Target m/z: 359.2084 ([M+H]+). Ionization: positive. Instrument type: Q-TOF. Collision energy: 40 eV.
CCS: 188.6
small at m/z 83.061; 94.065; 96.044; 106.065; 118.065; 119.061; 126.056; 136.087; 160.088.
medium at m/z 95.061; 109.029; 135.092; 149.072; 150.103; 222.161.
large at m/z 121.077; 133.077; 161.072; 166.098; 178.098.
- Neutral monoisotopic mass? 358.2005
- Major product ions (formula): 178.098 C9H12N3O+; 166.098 C8H12N3O+; 161.072 C9H9N2O+; 133.077 C8H9N2+; 121.077 C7H9N2+
- Which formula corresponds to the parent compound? C19H26N4O3
- In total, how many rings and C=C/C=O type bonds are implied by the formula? 9
- Structure, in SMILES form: Cc1cc(C(=O)NCC2CC(=O)N(C(C)(C)C)C2c2cnn(C)c2)co1
